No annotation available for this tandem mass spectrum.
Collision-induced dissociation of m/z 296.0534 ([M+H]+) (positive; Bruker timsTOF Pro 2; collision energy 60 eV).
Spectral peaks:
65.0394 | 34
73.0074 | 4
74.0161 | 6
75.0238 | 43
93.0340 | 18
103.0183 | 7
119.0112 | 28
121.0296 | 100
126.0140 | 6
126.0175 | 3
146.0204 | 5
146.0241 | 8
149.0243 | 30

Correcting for [M+H]+, the parent compound comes out at 296.0534 - 1.0073 = 295.0461 Da.
formula_candidates=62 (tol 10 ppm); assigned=C14H8F3NO3; error=+1.7 ppm; rdbe=10
Assigned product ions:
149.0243 C8H5O3+, loss of C6H4F3N
146.0241 C8H4NO2+, loss of C6H5F3O
126.0140 C6H2F2N+, loss of C8H7FO3
103.0183 C7H3O+, loss of C7H6F3NO2
93.0340 C6H5O+, loss of C8H4F3NO2
For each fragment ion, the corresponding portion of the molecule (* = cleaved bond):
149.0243 *C(=O)c1cccc(C(=O)O)c1
146.0241 *NC(=O)c1cccc(C(*)=O)c1
Annotation: O=C(O)c1cccc(C(=O)Nc2cc(F)c(F)cc2F)c1, C14H8F3NO3
